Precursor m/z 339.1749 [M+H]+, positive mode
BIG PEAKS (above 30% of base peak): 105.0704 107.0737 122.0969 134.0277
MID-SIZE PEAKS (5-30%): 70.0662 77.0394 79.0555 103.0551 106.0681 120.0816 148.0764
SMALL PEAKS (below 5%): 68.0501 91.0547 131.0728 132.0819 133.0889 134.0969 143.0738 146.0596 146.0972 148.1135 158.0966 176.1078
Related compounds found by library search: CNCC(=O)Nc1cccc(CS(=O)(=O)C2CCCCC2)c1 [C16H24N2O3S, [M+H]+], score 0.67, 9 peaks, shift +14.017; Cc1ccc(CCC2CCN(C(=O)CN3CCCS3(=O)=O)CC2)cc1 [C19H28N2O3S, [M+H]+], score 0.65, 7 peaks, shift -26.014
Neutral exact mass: 338.1664
Which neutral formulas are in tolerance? C17H26N2O3S (+3.6 ppm), C15H28F2N2S2 (+4.2 ppm), C19H27ClO3 (+8.1 ppm); 41 CHNOPSFCl formulas within 10 ppm
Give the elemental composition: C17H26N2O3S
Annotated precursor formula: C17H27N2O3S+
Identify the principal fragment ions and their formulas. 134.0277 C4H8NO2S+; 122.0969 C8H12N+; 120.0816 C8H10N+; 105.0704 C8H9+; 70.0662 C4H8N+
List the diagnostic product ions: 77.0394 = phenyl
IHD? 6
Top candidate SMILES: Cc1ccc(C)c(N(C(=O)CCN2CCCS2(=O)=O)C(C)C)c1
Which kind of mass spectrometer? Bruker timsTOF Pro 2
CE: 60 eV
